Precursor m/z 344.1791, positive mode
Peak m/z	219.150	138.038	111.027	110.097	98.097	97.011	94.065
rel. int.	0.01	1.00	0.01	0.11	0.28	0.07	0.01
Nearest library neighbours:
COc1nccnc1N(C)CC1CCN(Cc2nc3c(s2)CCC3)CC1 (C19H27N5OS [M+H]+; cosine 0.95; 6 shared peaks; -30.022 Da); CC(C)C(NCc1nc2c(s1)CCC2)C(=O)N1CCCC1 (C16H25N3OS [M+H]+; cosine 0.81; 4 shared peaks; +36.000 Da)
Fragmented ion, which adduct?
[M+H]+
Formula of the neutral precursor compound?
C19H25N3OS
Annotated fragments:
138.038 C7H8NS+; 110.097 C7H12N+; 98.097 C6H12N+
Present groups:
tertiary amine; pyridine; piperidine; thiazole
Structure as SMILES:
Cc1cccnc1OCC1CCN(Cc2nc3c(s2)CCC3)CC1
MS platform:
Orbitrap ID-X
Which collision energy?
NCE 60
